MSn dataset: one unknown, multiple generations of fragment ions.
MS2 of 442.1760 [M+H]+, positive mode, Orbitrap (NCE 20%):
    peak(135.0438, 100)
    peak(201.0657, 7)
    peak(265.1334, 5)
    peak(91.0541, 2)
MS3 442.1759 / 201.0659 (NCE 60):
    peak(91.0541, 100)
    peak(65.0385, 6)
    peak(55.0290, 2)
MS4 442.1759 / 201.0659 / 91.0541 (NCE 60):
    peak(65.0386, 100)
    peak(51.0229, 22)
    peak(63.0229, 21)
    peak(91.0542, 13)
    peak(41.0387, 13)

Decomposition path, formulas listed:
C26H24N3O4+, minus C15H15NO2 gives C11H9N2O2+, minus C4H2N2O2 gives C7H7+
1. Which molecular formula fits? C26H23N3O4
2. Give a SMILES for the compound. O=C(NCc1ccc2c(c1)OCO2)c1cn(Cc2ccccc2)nc1OCc1ccccc1
